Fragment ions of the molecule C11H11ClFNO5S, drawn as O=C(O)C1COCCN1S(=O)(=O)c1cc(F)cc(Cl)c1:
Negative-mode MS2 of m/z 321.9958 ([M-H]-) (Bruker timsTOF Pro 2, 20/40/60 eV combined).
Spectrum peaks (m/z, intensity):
192.9532:100[C6H3ClFO2S-] 144.9860:77 128.9908:42[C6H3ClF-] 321.9955:17[C11H10ClFNO5S-] 208.9477:6 233.9796:3[C8H6ClFNO2S-]
Collision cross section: 163.2
